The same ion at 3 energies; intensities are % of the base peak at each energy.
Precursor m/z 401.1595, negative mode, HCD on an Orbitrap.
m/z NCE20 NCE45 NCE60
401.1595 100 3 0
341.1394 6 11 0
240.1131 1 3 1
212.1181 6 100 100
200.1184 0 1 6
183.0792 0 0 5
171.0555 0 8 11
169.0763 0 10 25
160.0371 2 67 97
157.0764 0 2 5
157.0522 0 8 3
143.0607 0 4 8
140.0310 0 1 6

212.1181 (C13H14N3-) becomes the base peak at high energy, while 401.1595 (C21H20F3N4O-) holds that role at low energy.
Which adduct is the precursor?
[M-H]-
Exercise: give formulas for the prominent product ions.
341.1394 C21H17N4O-, 212.1181 C13H14N3-, 169.0763 C11H9N2-, 160.0371 C7H5F3N-
Formula:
C21H21F3N4O
Structural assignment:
c1cccc2nc(C3CCN(CC(=O)Nc4ccccc4C(F)(F)F)CC3)[nH]c12
